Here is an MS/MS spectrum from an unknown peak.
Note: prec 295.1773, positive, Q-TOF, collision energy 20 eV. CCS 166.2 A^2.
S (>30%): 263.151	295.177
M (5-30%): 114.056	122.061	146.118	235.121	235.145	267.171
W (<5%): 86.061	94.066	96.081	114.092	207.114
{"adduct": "[M+H]+", "formula": "C14H22N4O3", "rdbe": "6", "groups": "amide; methoxy; morpholine", "smiles": "COCCC1COCCN1C(=O)C1CCCc2[nH]nnc21", "name": "4-[3-(2-methoxyethyl)morpholine-4-carbonyl]-4,5,6,7-tetrahydro-1H-1,2,3-benzotriazole"}
